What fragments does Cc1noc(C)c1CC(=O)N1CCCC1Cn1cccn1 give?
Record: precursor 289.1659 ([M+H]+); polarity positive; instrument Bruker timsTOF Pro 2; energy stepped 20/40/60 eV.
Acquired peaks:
289.1665:10[C15H21N4O2+] 221.1299:100[C12H17N2O2+] 180.1028:3[C10H14NO2+] 152.1153:2 110.0605:5[C6H8NO+] 84.0815:11[C5H10N+]
CCS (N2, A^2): 166.7
